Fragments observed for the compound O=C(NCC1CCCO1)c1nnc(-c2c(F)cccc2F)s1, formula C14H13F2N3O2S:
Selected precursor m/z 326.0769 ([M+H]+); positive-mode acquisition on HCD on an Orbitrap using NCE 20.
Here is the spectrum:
326.077 100.0 "C14H14F2N3O2S+"
308.067 4.4 "C14H12F2N3OS+"
254.020 8.5 "C10H6F2N3OS+"
242.020 71.2 "C9H6F2N3OS+"
199.014 57.7 "C8H5F2N2S+"
85.065 46.3 "C5H9O+"
84.081 5.9 "C5H10N+"
67.054 10.2 "C5H7+"
